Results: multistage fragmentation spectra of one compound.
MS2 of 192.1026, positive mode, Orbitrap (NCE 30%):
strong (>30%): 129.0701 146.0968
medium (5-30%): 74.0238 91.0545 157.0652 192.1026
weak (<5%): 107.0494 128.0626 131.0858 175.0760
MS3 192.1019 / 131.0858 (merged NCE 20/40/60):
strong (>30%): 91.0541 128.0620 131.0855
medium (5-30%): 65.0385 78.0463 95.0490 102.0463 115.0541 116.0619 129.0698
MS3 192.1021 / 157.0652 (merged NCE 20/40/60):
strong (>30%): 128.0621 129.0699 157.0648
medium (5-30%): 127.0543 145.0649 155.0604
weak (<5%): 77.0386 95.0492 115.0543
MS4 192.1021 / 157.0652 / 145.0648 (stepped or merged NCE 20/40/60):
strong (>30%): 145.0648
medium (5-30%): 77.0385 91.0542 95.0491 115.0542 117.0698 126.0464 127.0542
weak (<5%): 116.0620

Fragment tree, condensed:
C11H14NO2+, minus CH3NO2 gives C10H11+
C11H14NO2+, minus H5NO gives C11H9O+, minus C gives C10H9O+
Q: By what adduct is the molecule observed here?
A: [M+H]+
Q: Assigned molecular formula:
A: C11H13NO2
Q: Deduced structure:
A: C1CC(c2ccccc2)NC1C(=O)O
